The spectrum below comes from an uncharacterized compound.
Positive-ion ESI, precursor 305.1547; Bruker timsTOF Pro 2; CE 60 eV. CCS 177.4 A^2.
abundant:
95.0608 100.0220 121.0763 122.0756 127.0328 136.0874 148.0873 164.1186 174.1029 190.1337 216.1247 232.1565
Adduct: [M+H]+
Formula: C14H20N6S
Smiles: Cc1nsc(N2CCN(c3ccnc(C(C)C)n3)CC2)n1
